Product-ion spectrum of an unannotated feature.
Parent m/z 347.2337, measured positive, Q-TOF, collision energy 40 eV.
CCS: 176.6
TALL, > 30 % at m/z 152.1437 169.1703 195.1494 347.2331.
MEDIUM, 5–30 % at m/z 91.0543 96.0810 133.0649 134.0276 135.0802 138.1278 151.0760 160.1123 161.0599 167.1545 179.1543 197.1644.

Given [M+H]+, one obtains M = 347.2337 - 1.0073 = 346.2264 Da.
Q: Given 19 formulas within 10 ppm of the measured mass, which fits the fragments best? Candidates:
C13H30N8OS +0.3 ppm, 89%
C20H30N2O3 +2.3 ppm, 97%
C18H27FN6 -4.9 ppm, 87%
C14H31N6O2P +5.2 ppm, 84%
Formula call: C20H30N2O3 | +2.3 ppm | RDBE 7
Fragment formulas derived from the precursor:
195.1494 C11H19N2O+, loss of C9H12O2
169.1703 C10H21N2+, loss of C10H10O3
160.1123 C11H14N+, loss of C9H17NO3
152.1437 C10H18N+, loss of C10H13NO3
151.0760 C9H11O2+, loss of C11H20N2O
Substructures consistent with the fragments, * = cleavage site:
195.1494 *C(=O)N1CCC(C2CCN(C)CC2)C1
169.1703 *N1CCC(C2CCN(C)CC2)C1
152.1437 *CCC(C*)C1CCN(C)CC1
151.0760 *C(O)Cc1cccc(OC)c1
The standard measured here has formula C20H30N2O3 and structure COc1cccc(CC(O)C(=O)N2CCC(C3CCN(C)CC3)C2)c1.
